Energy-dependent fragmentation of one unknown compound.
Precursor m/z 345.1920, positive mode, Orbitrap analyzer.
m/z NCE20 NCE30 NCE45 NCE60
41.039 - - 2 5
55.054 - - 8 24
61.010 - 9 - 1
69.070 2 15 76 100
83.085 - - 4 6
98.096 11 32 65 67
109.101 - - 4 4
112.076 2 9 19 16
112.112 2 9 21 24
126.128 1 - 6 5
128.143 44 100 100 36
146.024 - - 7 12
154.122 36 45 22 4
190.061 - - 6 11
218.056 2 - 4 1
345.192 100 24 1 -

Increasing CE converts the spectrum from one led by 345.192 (C18H25N4O3+) to one led by 69.070 (C5H9+).
So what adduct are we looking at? [M+H]+. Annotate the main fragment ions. 190.061 C9H8N3O2+, 154.122 C9H16NO+, 146.024 C8H4NO2+, 128.143 C8H18N+, 112.112 C7H14N+, 112.076 C6H10NO+, 98.096 C6H12N+, 69.070 C5H9+. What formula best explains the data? C18H24N4O3. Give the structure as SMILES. CC1CCN(C(=O)Nc2ccc(C3=NNC(=O)CO3)cc2)CC1(C)C.
